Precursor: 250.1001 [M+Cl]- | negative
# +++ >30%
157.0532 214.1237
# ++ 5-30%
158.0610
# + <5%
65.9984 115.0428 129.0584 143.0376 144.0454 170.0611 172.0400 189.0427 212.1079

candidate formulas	C14H17NO (-1.5 ppm), C9H17F4N (+4.6 ppm)
formula	C14H17NO
fragments	214.1237 C14H16NO-; 158.0610 C10H8NO-; 157.0532 C10H7NO-
class	Organoheterocyclic compounds > Quinolines and derivatives
smiles	CCCCCc1cc(=O)c2ccccc2[nH]1
name	2-Pentyl-1H-quinolin-4-one
instrument	Orbitrap ID-X, MSn scans merged into one pseudo-MS2
collision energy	NCE 15/20/40/60 merged
